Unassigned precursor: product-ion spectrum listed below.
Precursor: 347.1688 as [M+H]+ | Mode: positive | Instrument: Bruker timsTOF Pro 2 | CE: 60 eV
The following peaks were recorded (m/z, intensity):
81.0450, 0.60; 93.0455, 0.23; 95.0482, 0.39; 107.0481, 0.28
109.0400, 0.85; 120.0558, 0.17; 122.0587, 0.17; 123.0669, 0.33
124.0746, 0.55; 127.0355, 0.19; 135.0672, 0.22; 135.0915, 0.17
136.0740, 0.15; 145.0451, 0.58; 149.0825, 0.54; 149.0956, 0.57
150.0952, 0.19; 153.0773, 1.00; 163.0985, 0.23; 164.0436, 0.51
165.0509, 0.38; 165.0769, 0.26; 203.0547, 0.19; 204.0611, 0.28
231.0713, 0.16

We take [M+H]+, so the intact neutral weighs 347.1688 - 1.0073 = 346.1615 Da.
Got 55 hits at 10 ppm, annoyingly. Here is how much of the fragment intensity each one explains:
C13H18N10O2 +0.3 ppm, 96%
C13H26N6OS2 +1.7 ppm, 92%
C18H20F2N4O +2.9 ppm, 100%
C15H27ClN4OS +6.1 ppm, 94%
C15H24F2N4OS -6.8 ppm, 92%
Formula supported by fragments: C18H20F2N4O, +2.9 ppm, RDBE 10.
Identify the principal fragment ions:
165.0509 C10H7F2+, loss of C8H14N4O
164.0436 C10H6F2+, loss of C8H15N4O
153.0773 C6H9N4O+, loss of C12H12F2
149.0825 C7H9N4+, loss of C11H12F2O
145.0451 C10H6F+, loss of C8H15FN4O
123.0669 C5H7N4+, loss of C13H14F2O
81.0450 C4H5N2+, loss of C14H16F2N2O
Here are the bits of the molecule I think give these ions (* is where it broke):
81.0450 *c1cc(*)ncn1
ID: C1(O)CC(c2ccc(F)c(F)c2)N(c2cc(NCC3CC3)ncn2)C1  FORMULA: C18H20F2N4O
